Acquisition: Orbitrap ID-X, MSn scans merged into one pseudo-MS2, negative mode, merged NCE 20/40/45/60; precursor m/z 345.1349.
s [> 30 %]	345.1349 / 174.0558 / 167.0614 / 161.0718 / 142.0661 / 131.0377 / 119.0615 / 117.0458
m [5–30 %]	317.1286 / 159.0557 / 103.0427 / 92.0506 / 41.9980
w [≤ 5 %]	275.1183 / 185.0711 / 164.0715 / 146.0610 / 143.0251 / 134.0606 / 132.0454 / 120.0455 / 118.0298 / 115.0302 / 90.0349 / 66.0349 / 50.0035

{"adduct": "[M-H]-", "formula": "C20H18N4O2", "smiles": "CC(=O)Nc1ccc(C=NNC(=O)c2cc3ccccc3nc2C)cc1"}
